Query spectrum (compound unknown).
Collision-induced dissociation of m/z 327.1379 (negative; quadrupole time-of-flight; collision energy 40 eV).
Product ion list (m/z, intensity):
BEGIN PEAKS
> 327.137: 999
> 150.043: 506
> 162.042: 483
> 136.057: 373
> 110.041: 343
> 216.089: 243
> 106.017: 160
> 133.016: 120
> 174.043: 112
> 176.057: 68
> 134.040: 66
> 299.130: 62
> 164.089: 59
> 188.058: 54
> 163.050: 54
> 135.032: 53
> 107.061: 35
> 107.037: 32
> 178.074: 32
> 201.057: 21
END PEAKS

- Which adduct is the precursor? [M-H]-
- Exact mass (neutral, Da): 328.1448
- Ion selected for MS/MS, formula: C16H16FN6O-
- Product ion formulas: 216.089 C10H10N5O-, 176.057 C7H6N5O-, 174.043 C7H4N5O-, 162.042 C6H4N5O-, 150.043 C5H4N5O-, 136.057 C8H7FN-, 133.016 C5HN4O-, 110.041 C6H5FN-
- m/z 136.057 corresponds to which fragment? C8H7FN-
- Neutral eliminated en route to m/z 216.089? C6H6FN
- Molecular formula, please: C16H17FN6O
- double_bond_equivalents: 11
- What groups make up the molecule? aniline nitrogen; benzene ring; piperidine; pyrazole; pyrimidine; aryl fluoride
- SMILES: O=c1nc(N2CCC(Nc3ccc(F)cc3)CC2)[nH]c2[nH]ncc12
